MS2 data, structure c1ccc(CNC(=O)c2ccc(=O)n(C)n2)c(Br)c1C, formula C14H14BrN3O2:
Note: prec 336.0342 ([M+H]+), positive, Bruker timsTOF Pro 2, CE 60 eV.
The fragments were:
# up to 5%
102.047 [C8H6+]
# 5 to 30%
78.047 / 77.040 [C6H5+]
# over 30%
182.981 [C8H8Br+] / 104.063 [C8H8+] / 103.055 [C8H7+]
